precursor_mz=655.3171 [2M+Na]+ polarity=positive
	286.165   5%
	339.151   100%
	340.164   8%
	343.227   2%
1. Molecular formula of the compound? C15H20N6O2
2. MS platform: Bruker timsTOF Pro 2
3. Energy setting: 40 eV
4. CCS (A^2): 256.1
